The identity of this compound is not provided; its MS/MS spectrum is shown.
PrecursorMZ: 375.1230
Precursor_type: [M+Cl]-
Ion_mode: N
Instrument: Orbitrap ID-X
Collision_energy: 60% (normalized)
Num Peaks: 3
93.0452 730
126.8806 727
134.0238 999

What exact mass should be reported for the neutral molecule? 340.1535
Give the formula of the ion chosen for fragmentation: C18H20ClN4O3-
Which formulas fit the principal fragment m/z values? 93.0452 C5H5N2-
Suggest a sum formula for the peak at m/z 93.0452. C5H5N2-
The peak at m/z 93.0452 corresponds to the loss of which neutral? C13H15ClN2O3
Which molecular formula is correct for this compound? C18H20N4O3
Note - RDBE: 11
Functional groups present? lactam, urea, benzene ring, pyridine, piperazine
Canonical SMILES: CCOc1ccc(NC(=O)N2CCN(c3cccnc3)C(=O)C2)cc1
